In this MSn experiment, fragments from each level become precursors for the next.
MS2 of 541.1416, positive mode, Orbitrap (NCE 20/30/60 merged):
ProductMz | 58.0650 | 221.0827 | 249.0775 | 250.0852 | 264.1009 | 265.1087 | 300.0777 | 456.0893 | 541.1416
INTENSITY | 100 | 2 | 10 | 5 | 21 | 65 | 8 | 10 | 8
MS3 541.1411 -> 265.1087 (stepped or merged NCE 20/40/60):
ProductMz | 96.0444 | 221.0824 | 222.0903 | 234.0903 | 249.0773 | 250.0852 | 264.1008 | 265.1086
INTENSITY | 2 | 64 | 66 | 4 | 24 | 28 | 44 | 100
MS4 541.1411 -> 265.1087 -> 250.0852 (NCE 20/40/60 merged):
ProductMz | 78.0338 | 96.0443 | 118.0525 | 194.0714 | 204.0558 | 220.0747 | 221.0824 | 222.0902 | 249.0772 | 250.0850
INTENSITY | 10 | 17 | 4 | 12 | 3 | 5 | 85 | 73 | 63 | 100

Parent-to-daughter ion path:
C25H26ClN6O4S+ -(C10H13ClN2O3S)-> C15H13N4O+ -(CH3)-> C14H10N4O+
{"adduct": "[M+H]+", "formula": "C25H25ClN6O4S", "class": "Carboxylic acids and derivatives / Amino acids, peptides, and analogues", "smiles": "COc1ccc(Cl)c(Nc2nc3ccccc3nc2NS(=O)(=O)c2cccc(NC(=O)C(C)(C)N)c2)c1", "name": "Pilaralisib"}
